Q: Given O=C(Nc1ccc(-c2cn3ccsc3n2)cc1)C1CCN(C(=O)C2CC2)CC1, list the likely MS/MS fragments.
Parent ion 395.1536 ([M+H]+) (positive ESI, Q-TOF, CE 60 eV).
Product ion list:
69.0342	9	C4H5O+
84.0812	44	C5H10N+
94.0657	11	C6H8N+
106.0657	7	C7H8N+
112.0761	51	C6H10NO+
117.0585	5	C8H7N+
131.0606	9
157.0634	5	C11H9O+
188.0401	4
189.0485	8
199.0323	8	C11H7N2S+
214.0439	7	C11H8N3S+
215.0518	16
216.0594	100	C11H10N3S+
218.0571	8
270.0696	4	C14H12N3OS+
